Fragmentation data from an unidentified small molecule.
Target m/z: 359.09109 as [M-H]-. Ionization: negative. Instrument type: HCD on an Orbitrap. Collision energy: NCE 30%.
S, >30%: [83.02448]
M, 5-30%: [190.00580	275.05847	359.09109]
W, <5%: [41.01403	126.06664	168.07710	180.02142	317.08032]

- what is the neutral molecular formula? C17H17ClN4O3
- Resolved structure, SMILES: Cc1nc(C2CN(C(=O)Cc3c[nH]c4ccc(Cl)cc34)CCO2)no1
